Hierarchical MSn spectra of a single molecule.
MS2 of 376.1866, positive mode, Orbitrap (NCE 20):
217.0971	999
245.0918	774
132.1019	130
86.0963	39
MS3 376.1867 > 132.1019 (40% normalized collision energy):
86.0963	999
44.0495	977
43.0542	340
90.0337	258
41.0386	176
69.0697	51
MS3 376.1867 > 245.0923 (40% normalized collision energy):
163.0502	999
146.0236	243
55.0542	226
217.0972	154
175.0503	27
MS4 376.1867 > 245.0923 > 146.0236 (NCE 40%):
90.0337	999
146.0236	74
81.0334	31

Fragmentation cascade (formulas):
C19H26N3O5+ -(C13H12N2O3)-> C6H14NO2+
C19H26N3O5+ -(C6H13NO2)-> C13H13N2O3+ -(C5H9NO)-> C8H4NO2+
{"adduct": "[M+H]+", "formula": "C19H25N3O5", "smiles": "C(C)(C)CC(NC(=O)C(C(C)C)n1c(=O)[nH]c2ccccc2c1=O)C(=O)O", "name": "EiM07-17670"}
